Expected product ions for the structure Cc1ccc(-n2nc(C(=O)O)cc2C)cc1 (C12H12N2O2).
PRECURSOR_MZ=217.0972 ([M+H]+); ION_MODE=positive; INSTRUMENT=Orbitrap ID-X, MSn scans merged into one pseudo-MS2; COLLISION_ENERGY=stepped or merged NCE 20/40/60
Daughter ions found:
strong (>30%): 155.060 [C10H7N2+] 156.068 [C10H8N2+] 217.097 [C12H13N2O2+]
medium (5-30%): 51.023 75.023 [C6H3+] 95.049 103.054 119.049 128.049 129.045 130.065 199.086 [C12H11N2O+]
